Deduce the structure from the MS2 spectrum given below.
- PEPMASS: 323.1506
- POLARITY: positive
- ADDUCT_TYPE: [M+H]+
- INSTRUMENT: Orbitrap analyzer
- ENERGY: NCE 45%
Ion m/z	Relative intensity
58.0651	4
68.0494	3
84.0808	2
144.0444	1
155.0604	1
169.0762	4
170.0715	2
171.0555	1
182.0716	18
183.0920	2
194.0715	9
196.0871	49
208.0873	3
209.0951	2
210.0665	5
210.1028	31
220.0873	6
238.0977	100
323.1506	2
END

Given [M+H]+, one obtains M = 323.1506 - 1.0073 = 322.1433 Da.
5 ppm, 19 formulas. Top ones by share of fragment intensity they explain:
C11H23F4N2O2P 0.0 ppm, 94%
C9H20FN8O2P +0.7 ppm, 100%
C18H18N4O2 +1.1 ppm, 100%
C10H22N6O4S +3.1 ppm, 98%
Fragment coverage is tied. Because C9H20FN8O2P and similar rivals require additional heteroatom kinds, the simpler C18H18N4O2 is chosen (+1.1 ppm; RDBE 12).
Breaking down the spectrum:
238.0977 C14H12N3O+, loss of C4H7NO
220.0873 C14H10N3+, loss of C4H9NO2
210.1028 C13H12N3+, loss of C5H7NO2
210.0665 C12H8N3O+, loss of C6H11NO
196.0871 C12H10N3+, loss of C6H9NO2
194.0715 C12H8N3+, loss of C6H11NO2
182.0716 C11H8N3+, loss of C7H11NO2
169.0762 C11H9N2+, loss of C7H10N2O2
58.0651 C3H8N+, loss of C15H11N3O2
Annotation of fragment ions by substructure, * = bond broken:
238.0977 *C1CN(c2nc3ccccc3cc2C#N)CCO1
210.1028 *CCN(C*)c1nc2ccccc2cc1C#N
210.0665 *OCCN(*)c1nc2ccccc2cc1C#N
58.0651 *NC1CC1
Identity: 4-(3-cyanoquinolin-2-yl)-N-cyclopropylmorpholine-2-carboxamide, C18H18N4O2, structure N#Cc1cc2ccccc2nc1N1CCOC(C(=O)NC2CC2)C1.
Stereo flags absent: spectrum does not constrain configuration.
